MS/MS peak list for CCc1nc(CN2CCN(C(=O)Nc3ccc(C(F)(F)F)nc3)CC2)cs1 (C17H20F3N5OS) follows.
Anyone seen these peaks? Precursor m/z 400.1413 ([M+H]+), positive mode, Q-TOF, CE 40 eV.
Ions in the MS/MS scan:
214.118   3, 212.122   45, 189.028   36, 169.021   11, 128.053   2, 128.033   5, 126.038   100, 85.076   5, 70.995   9
